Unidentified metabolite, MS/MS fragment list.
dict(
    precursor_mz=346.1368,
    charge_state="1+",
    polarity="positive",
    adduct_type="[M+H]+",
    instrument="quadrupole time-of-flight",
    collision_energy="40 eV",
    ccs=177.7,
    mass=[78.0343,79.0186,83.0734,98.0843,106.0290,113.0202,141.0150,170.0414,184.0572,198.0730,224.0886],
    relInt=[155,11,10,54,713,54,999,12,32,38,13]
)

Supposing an [M+H]+ ion, M works out to 346.1368 - 1.0073 = 345.1295 Da.
Formula: C18H17F2N3O2, +1.9 ppm, RDBE 11 (one of 67 candidates at 10 ppm).
The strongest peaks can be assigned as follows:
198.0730 C10H10F2NO+, loss of C8H8N2O
184.0572 C9H8F2NO+, loss of C9H10N2O
141.0150 C7H3F2O+, loss of C11H15N3O
113.0202 C6H3F2+, loss of C12H15N3O2
106.0290 C6H4NO+, loss of C12H14F2N2O
98.0843 C5H10N2+, loss of C13H8F2NO2
78.0343 C5H4N+, loss of C13H14F2N2O2
Cleavage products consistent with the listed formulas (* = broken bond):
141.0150 *C(=O)c1ccc(F)cc1F
113.0202 *c1ccc(F)cc1F
106.0290 *Cc1ccc(C#N)o1
98.0843 *N1CCCN(*)CC1
Spectrum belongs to 5-{[4-(2,4-difluorobenzoyl)-1,4-diazepan-1-yl]methyl}furan-2-carbonitrile (C18H17F2N3O2); structure given as c1(CN2CCCN(C(=O)c3ccc(F)cc3F)CC2)ccc(C#N)o1.
